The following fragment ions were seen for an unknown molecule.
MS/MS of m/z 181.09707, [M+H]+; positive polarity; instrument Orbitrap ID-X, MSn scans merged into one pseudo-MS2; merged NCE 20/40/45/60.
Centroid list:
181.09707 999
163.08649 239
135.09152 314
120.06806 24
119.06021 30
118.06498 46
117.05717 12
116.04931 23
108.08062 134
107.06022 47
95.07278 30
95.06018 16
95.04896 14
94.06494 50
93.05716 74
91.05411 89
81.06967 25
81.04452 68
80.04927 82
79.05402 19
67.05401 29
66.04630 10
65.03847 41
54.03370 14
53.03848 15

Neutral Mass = 180.0899
Precursor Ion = C9H13N2O2+
Fragments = 163.08649 C9H11N2O+; 135.09152 C8H11N2+; 93.05716 C6H7N+
Neutral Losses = H2O (water) to 163.08649; CH2O2 (formic acid (or H2O + CO)) to 135.09152
Formula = C9H12N2O2
Rdbe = 5
Groups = carboxylic acid; pyrazole
Smiles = O=C(O)c1n[nH]c2c1CCCCC2
